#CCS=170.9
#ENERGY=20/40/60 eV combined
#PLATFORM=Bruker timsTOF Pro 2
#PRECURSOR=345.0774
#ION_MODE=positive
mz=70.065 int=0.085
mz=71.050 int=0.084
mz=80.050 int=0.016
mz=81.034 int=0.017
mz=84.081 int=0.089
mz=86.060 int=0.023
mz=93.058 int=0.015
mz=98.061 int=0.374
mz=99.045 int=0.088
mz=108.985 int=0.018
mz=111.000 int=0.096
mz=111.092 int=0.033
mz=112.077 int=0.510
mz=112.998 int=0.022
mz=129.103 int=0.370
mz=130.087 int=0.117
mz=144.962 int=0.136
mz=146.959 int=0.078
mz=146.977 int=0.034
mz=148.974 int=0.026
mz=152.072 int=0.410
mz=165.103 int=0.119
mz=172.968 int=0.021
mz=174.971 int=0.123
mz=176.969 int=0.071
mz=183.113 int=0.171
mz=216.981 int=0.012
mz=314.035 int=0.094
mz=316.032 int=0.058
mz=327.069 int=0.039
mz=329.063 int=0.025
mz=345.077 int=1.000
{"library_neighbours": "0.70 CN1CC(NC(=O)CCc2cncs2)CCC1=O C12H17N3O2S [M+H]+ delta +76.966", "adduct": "[M+H]+", "neutral_mass": "344.0694", "candidate_formulas": "C15H14F2O7 (-1.8 ppm), C15H18Cl2N2O3 (+2.0 ppm), C11H16N6O3S2 (-7.0 ppm); 119 CHNOPSFCl formulas within 10 ppm", "formula": "C15H18Cl2N2O3", "fragments": "183.113 C9H15N2O2+, 152.072 C8H10NO2+, 129.103 C6H13N2O+, 112.077 C6H10NO+, 98.061 C5H8NO+", "rdbe": "7", "smiles": "O=C(CCOc1cc(Cl)cc(Cl)c1)NC1CCC(=O)N(C)C1", "name": "3-(3,5-dichlorophenoxy)-N-(1-methyl-6-oxopiperidin-3-yl)propanamide"}
